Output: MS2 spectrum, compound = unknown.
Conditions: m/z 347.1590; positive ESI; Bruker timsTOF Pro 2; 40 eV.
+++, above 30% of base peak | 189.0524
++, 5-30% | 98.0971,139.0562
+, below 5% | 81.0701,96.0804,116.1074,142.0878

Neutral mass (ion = [M+H]+): 347.1590 - 1.0073 = 346.1517 Da.
Accurate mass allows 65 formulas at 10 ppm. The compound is C16H21F3N2O3 (+3.7 ppm, 6 rings plus double bonds).
Peak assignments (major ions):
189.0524 C9H8F3O+, loss of C7H14N2O2
142.0878 C7H12NO2+, loss of C9H10F3NO
116.1074 C6H14NO+, loss of C10H8F3NO2
98.0971 C6H12N+, loss of C10H10F3NO3
Likely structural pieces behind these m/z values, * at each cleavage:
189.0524 *C(c1ccc(OC)cc1)C(F)(F)F
142.0878 *C(=O)N1CCC(C(C)O)C1
116.1074 *N1CCC(C(C)O)C1
98.0971 *C(C)C1CCN(*)C1
What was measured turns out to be C(NC(=O)N1CCC(C(C)O)C1)(c1ccc(OC)cc1)C(F)(F)F, i.e. C16H21F3N2O3.
